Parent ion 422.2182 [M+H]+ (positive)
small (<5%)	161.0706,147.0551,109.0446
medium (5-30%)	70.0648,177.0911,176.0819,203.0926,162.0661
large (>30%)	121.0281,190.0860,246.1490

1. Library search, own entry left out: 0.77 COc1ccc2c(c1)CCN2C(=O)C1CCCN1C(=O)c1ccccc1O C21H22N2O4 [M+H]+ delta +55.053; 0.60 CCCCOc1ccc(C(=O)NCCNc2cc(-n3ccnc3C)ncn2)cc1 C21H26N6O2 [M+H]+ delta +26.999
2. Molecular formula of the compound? C23H27N5O3
3. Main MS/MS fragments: 246.1490 C15H20NO2+, 190.0860 C11H12NO2+, 121.0281 C7H5O2+
4. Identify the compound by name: 2-[4-(4-BUTOXYBENZOYL)PIPERAZIN-1-YL]-4-METHYL-3H,4H-PYRIDO[3,4-B]PYRAZIN-3-ONE
5. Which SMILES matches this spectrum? CCCCOc1ccc(C(=O)N2CCN(c3nc4ccncc4n(C)c3=O)CC2)cc1
6. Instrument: Orbitrap ID-X
7. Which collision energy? NCE 60
